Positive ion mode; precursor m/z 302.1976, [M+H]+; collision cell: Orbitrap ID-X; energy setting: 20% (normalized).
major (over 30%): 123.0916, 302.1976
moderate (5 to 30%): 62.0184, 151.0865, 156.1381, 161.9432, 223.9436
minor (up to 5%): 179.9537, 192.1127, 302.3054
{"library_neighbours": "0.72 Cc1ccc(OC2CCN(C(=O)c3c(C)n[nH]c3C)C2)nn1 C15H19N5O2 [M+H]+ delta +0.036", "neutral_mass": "301.1903", "formula": "C16H23N5O", "fragments": "151.0865 C8H11N2O+, 123.0916 C7H11N2+", "rdbe": "8", "smiles": "c1(CCN2CCc3ncnc(OCC)c3C2)cnn(CC)c1"}
